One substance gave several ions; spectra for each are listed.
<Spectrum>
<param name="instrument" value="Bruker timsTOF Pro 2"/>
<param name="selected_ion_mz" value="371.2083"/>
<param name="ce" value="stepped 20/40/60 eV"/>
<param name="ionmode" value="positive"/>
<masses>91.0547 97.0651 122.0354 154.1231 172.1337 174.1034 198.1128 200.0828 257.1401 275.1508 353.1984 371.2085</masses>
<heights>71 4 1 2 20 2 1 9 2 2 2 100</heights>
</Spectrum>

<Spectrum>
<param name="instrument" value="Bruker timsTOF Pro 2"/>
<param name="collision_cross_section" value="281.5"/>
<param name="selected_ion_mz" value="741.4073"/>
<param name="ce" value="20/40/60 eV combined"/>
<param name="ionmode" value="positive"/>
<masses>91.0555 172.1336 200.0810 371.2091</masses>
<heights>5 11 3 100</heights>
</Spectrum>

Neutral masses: 370.2010 from 371.2083 as [M+H]+, 370.2000 from 741.4073 as [2M+H]+.
FORMULA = C20H26N4O3
FRAGMENTS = from the [2M+H]+ precursor, 371.2091 C20H27N4O3+; 172.1336 C9H18NO2+; 91.0555 C7H7+
SMILES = C1COCCC12CN(C(=O)Nc1cnn(Cc3ccccc3)c1)CC(C)O2
